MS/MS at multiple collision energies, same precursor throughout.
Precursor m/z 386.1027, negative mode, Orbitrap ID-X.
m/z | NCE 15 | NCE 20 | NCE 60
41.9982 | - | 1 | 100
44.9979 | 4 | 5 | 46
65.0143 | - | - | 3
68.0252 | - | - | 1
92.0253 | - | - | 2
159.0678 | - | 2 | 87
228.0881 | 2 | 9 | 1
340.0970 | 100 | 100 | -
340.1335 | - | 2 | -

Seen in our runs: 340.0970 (C17H15ClN5O-) tops the low-energy scan, 41.9982 (CNO-) tops the high-energy scan.
What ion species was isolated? [M+HCOO]-
Interpreted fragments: 340.0970 C17H15ClN5O-, 159.0678 C8H7N4-, 41.9982 CNO-
Top-ranked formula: C17H16ClN5O
SMILES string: O=C(NCCNc1cc(-n2cccc2)ncn1)c1ccccc1Cl
